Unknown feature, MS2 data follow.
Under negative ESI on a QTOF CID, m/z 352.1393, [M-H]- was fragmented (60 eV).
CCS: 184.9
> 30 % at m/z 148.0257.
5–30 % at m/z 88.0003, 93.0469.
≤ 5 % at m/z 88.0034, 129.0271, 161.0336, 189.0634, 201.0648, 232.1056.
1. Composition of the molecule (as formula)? C16H18F3N5O
2. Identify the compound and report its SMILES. CN(CC1CCc2nc(C(F)(F)F)cn2C1)C(=O)Nc1cccnc1
